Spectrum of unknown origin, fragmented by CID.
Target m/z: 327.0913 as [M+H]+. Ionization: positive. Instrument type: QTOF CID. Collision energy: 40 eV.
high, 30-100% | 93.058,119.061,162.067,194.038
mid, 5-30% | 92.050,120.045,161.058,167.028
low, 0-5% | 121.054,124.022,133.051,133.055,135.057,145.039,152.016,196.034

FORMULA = C16H14N4O2S
SMILES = COc1ccc(-c2nsc(NC(=O)c3ccc(C)nc3)n2)cc1
NAME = N-[3-(4-methoxyphenyl)-1,2,4-thiadiazol-5-yl]-6-methylpyridine-3-carboxamide
